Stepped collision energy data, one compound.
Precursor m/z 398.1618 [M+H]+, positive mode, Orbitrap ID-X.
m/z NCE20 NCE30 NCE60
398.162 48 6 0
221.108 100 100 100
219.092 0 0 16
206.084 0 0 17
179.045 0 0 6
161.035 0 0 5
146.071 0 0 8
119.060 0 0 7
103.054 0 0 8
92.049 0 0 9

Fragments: 221.108 C15H13N2+; 219.092 C15H11N2+
Formula: C23H19N5O2
Smiles: O=C(NC(Cc1ccccc1)c1nc2ccccc2[nH]1)c1cc(-c2ccco2)[nH]n1
